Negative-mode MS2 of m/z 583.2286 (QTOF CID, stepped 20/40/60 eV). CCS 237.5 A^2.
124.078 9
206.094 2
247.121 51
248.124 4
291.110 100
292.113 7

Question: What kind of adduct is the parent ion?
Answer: [2M-H]-
Question: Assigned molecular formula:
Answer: C13H16N4O4
Question: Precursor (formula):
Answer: C26H31N8O8-
Question: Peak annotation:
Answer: 291.110 C13H15N4O4-; 247.121 C12H15N4O2-; 124.078 C7H10NO-
Question: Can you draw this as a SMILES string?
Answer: Cc1noc(C)c1C(C)C(=O)Nc1cnn(CC(=O)O)c1
